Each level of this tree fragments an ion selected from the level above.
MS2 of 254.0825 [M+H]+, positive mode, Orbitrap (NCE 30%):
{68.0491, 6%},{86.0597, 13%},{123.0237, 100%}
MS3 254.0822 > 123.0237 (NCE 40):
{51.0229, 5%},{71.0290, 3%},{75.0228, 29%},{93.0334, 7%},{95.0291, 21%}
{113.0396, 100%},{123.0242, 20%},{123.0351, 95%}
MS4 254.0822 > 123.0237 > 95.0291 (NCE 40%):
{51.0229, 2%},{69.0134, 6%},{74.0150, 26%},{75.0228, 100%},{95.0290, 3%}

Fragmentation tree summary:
C12H13FNO4+ -(C5H9NO3)-> C7H4FO+ -(CO)-> C6H4F+
- Proposed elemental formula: C12H12FNO4
- Compound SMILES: O=C(O)C1CC(O)CN1C(=O)c1ccc(F)cc1
